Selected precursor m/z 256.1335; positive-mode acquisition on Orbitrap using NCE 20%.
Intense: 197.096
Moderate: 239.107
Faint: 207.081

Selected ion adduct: [M+H]+
Which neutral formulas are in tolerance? C16H17NO2 (+1.2 ppm), C9H17N7S (-1.5 ppm), C13H18FNO3 (-3.3 ppm); 10 CHNOPSFCl formulas within 5 ppm
Deduce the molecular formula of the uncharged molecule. C16H17NO2
In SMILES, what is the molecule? COC(=O)CC(N)c1ccc(-c2ccccc2)cc1
